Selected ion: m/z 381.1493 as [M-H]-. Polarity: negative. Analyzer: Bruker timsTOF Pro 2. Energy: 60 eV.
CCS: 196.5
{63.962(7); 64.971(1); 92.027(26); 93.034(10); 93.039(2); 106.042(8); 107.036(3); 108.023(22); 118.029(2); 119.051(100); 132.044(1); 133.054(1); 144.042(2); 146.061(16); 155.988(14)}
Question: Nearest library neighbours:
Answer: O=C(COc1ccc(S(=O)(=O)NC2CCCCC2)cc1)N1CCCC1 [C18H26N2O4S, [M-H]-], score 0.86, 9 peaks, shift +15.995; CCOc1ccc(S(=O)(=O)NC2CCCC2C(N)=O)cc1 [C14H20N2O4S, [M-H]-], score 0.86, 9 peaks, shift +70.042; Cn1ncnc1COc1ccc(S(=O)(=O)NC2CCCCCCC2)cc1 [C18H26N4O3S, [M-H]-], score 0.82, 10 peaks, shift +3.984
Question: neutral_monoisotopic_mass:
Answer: 382.1562
Question: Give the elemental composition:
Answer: C18H26N2O5S
Question: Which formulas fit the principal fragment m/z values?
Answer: 155.988 C6H4O3S-; 146.061 C9H8NO-; 119.051 C8H7O-; 108.023 C6H4O2-; 92.027 C6H4O-
Question: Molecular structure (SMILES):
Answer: O=C(COc1ccc(S(=O)(=O)NC2CCCCC2)cc1)N1CCOCC1
